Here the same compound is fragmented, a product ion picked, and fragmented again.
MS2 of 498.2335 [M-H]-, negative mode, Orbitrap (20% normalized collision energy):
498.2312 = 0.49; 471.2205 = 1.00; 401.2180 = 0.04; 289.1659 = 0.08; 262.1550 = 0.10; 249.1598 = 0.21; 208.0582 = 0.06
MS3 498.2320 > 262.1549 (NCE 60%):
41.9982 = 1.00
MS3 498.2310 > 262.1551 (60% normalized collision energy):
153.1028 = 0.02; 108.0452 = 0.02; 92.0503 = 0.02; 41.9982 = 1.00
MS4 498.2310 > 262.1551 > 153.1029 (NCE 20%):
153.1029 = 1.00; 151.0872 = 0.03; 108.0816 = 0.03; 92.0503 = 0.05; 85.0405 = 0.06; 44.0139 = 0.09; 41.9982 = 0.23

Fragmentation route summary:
C23H31F3N5O4- -(C9H11F3N2O2)-> C14H20N3O2- -(C6H7NO)-> C8H13N2O-
Formula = C23H32F3N5O4
Smiles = CC(C)(C)C(NC(=O)C(F)(F)F)C(=O)N1CC2C(C1C(=O)NC(C#N)CC1CCNC1=O)C2(C)C
Name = Nirmatrelvir
